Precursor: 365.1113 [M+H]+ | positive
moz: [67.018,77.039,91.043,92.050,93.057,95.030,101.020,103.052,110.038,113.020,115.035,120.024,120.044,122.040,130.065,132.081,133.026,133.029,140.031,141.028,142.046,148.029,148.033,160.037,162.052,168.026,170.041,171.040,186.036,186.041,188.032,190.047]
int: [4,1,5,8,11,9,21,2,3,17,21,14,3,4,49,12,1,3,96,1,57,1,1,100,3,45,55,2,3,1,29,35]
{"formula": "C18H15F3N2O3", "fragments": "170.041 C8H6F2NO+, 160.037 C7H5F3N+, 142.046 C7H6F2N+, 140.031 C7H4F2N+, 130.065 C9H8N+", "smiles": "Cc1nc(C(F)(F)F)ccc1C(=O)N1Cc2ccccc2CC1C(=O)O", "instrument": "Bruker timsTOF Pro 2", "collision_energy": "60 eV", "ccs": "181.9"}
